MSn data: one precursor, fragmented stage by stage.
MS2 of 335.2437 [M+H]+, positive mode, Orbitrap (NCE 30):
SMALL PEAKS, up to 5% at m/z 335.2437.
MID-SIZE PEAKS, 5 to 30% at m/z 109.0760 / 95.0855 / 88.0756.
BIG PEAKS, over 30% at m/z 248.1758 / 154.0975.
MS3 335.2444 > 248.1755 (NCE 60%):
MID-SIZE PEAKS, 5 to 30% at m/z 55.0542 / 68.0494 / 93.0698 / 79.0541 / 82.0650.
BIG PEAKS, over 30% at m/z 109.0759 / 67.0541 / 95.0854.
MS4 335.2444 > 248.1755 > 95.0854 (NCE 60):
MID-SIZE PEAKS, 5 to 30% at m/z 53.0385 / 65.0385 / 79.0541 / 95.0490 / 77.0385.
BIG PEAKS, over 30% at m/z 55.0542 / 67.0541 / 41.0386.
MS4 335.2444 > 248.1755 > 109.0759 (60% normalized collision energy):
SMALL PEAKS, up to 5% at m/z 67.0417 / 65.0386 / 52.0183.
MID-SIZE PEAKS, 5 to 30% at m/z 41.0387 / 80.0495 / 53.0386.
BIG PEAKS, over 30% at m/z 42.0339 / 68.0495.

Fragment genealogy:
C18H31N4O2+ -(C4H9NO)-> C14H22N3O+ -(C7H11N3O)-> C7H11+
C18H31N4O2+ -(C4H9NO)-> C14H22N3O+ -(C8H13NO)-> C6H9N2+
Formula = C18H30N4O2
Smiles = Cc1cc(C)nn1CC(=O)NCC1(N2CCOCC2)CCCCC1
